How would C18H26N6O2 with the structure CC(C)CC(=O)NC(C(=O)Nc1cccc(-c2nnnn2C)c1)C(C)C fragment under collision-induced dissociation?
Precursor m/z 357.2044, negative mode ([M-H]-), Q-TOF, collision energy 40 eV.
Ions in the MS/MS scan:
(117.046 17); (131.049 100); (146.072 33); (158.036 57); (174.079 30) = C8H8N5-; (216.114 12); (245.141 29); (273.148 11) = C13H17N6O-
Collision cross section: 194.8
